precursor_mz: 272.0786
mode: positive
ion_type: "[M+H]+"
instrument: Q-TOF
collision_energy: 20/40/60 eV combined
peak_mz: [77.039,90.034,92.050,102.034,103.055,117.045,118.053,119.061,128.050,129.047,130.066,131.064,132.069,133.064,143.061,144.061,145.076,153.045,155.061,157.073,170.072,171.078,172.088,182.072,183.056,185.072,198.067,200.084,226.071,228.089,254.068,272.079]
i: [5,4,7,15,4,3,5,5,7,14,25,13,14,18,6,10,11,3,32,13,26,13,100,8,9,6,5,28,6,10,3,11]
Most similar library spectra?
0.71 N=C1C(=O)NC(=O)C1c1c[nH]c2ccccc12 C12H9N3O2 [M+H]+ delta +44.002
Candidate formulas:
C12H9N5O3 (+2.9 ppm), C11H14ClN3O3 (-3.9 ppm), C9H13ClF3N3O (+5.2 ppm), C7H18ClN5S2 (+7.8 ppm); 28 CHNOPSFCl formulas within 10 ppm
Deduce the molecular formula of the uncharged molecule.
C12H9N5O3
What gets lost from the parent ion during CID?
CO2 (carbon dioxide) to 228.089, CH2O2 (formic acid (or H2O + CO)) to 226.071
What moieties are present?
carboxylic acid, lactam, benzene ring
Give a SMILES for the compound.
O=C1CCC2(C(=O)O)N1c1ccccc1-c1nnnn12
